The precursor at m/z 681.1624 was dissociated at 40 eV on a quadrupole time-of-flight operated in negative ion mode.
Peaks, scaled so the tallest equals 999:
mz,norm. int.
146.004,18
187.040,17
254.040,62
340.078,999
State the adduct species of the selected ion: [2M-H]-. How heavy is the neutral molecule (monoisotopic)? 341.0846. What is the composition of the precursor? C28H31F2N6O8S2-. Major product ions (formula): 254.040 C10H9FN3O2S-. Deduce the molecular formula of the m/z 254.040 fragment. C10H9FN3O2S-. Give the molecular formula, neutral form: C14H16FN3O4S. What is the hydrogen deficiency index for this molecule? 8. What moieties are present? carboxylic acid; sulfonamide; benzene ring; imidazole; aryl fluoride. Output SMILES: CC(C)n1cnc(S(=O)(=O)NCc2cc(C(=O)O)ccc2F)c1.
